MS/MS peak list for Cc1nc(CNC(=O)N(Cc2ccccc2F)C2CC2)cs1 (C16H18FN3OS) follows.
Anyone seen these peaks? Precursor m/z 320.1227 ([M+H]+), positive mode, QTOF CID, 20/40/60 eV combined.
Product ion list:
{109.0451, 100}; {112.0218, 37}; {166.1034, 35}; {155.0281, 33}; {83.0292, 7}; {70.9950, 6}; {320.1235, 6}
Ion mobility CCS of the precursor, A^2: 170.1
